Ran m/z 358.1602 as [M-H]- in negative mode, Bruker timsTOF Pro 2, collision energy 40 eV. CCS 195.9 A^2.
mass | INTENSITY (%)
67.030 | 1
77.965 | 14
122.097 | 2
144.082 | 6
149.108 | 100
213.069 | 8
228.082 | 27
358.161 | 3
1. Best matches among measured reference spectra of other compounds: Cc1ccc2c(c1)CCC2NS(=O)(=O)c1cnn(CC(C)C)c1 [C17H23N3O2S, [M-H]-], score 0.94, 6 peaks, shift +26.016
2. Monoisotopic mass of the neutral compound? 359.1667
3. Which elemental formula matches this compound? C19H25N3O2S
4. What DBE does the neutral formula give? 9
5. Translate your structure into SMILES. Cc1ccc2c(c1)CCC2NS(=O)(=O)c1cnn(C2CCCCC2)c1
